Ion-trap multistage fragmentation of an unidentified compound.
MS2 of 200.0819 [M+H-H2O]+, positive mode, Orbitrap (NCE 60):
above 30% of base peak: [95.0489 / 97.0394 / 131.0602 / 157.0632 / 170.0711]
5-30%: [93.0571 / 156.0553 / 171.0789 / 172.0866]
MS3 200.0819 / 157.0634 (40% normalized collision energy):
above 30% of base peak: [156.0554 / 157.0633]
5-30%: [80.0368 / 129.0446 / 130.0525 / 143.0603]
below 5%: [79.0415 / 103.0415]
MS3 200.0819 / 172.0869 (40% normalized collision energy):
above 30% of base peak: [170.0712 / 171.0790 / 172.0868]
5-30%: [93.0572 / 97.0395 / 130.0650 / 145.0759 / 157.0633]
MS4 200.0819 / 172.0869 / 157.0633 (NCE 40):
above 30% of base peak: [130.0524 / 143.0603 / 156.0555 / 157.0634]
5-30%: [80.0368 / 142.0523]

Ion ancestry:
C11H10N3O+, minus C2H3O gives C9H7N3+
C11H10N3O+, minus CO gives C10H10N3+, minus CH3 gives C9H7N3+
1. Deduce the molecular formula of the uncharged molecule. C11H11N3O2
2. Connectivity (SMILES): Cc1cc(C(=O)O)c(C)n1-c1ncccn1
